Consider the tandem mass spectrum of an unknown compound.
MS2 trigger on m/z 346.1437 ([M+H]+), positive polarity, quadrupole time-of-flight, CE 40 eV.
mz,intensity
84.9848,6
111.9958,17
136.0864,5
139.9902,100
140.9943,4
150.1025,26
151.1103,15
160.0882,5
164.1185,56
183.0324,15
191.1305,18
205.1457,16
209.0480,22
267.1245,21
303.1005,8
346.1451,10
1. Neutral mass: 345.1356
2. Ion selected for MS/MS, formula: C17H21ClN5O+
3. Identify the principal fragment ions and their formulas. 164.1185 C9H14N3+; 150.1025 C8H12N3+; 139.9902 C6H3ClNO+
4. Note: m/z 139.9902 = C6H3ClNO+
5. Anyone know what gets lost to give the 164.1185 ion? C8H7ClN2O
6. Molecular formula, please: C17H20ClN5O
7. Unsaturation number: 10
8. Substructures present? amide, aniline nitrogen, pyridine, piperazine, pyrazole, aryl chloride
9. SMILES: n1ccc(C(=O)N2CCN(c3cc(C4(C)CC4)n[nH]3)CC2)c(Cl)c1
10. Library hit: 1-(3-chloropyridine-4-carbonyl)-4-[3-(1-methylcyclopropyl)-1H-pyrazol-5-yl]piperazine
